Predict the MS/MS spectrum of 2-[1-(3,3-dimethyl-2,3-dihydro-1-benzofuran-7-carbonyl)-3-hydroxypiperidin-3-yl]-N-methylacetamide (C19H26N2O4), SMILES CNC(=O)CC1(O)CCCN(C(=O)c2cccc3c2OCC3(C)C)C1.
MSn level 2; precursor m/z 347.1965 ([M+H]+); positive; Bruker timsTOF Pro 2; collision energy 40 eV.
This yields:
HIGH (30-100%): 175.076 [C11H11O2+]
MID (5-30%): 96.081 [C6H10N+]	133.029 [C8H5O2+]
LOW (0-5%): 155.119 [C8H15N2O+]
CCS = 183.9
